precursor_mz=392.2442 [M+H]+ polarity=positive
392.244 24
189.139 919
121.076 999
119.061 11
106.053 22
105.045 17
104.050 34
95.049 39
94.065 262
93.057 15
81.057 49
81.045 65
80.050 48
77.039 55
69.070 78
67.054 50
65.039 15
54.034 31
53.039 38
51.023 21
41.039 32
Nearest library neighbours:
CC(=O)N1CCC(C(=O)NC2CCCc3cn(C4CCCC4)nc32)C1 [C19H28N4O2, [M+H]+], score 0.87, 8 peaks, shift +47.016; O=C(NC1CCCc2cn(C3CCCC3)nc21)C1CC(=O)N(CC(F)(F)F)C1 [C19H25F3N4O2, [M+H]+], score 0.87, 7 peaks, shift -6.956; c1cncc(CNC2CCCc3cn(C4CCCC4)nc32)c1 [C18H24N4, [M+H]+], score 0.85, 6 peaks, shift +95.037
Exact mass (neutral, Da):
391.2372
Give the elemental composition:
C23H29N5O
Can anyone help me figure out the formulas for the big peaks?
189.139 C12H17N2+, 121.076 C7H9N2+, 94.065 C6H8N+, 81.045 C4H5N2+, 69.070 C5H9+
Any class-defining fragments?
77.039 = phenyl
Functional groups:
nitrile, urea, benzene ring, pyrazole
Annotated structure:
CC(C)(C#N)c1ccc(NC(=O)NC2CCCc3cn(C4CCCC4)nc32)cc1
MS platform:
Orbitrap ID-X, MSn scans merged into one pseudo-MS2
Which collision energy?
stepped or merged NCE 20/30/40/60
